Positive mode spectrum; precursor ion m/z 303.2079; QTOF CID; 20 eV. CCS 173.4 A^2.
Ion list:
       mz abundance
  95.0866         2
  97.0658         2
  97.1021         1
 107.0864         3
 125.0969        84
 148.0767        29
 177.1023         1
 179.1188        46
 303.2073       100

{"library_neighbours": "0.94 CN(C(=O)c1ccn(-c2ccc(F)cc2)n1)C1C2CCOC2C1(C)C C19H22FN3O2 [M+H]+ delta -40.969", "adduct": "[M+H]+", "formula": "C18H26N2O2", "precursor_ion": "C18H27N2O2+", "groups": "amide, tertiary amine, benzene ring", "smiles": "CC(=O)Nc1cccc(CN(C)C2C3CCOC3C2(C)C)c1"}
